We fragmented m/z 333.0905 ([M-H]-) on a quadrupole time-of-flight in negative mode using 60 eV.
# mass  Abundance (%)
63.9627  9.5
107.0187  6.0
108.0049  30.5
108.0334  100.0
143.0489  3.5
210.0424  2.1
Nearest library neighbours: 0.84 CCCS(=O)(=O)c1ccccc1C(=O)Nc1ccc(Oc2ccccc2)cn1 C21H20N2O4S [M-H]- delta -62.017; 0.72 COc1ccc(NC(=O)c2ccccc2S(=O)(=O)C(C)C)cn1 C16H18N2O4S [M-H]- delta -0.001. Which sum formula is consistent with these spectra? C16H18N2O4S. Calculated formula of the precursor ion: C16H17N2O4S-. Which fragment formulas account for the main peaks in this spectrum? 108.0334 C5H4N2O-, 108.0049 C6H4S-, 107.0187 C3H7O2S-, 63.9627 O2S-. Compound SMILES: CCCS(=O)(=O)c1ccccc1C(=O)Nc1ccc(OC)nc1. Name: N-(6-methoxypyridin-3-yl)-2-(propane-1-sulfonyl)benzamide.
